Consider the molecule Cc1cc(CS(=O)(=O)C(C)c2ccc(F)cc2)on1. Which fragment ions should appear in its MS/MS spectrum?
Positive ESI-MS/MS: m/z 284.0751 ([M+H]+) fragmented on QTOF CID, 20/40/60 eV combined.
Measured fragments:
220.1138 17
123.0607 100 C8H8F+
103.0543 54 C8H7+
98.0601 9 C5H8NO+
97.0521 2 C5H7NO+
77.0384 18 C6H5+
Ion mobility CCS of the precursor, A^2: 162.9
